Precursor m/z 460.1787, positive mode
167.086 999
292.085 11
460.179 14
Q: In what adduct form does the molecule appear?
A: [M+H]+
Q: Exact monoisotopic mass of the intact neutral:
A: 459.1714
Q: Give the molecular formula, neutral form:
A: C27H26ClN3O2
Q: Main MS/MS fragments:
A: 167.086 C13H11+
Q: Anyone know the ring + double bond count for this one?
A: 16
Q: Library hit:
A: 1-(2-chlorophenyl)-3-[4-(diphenylmethyl)piperazin-1-yl]pyrrolidine-2,5-dione
Q: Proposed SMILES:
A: O=C1CC(N2CCN(C(c3ccccc3)c3ccccc3)CC2)C(=O)N1c1ccccc1Cl
Q: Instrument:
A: Orbitrap ID-X
Q: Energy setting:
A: NCE 15%
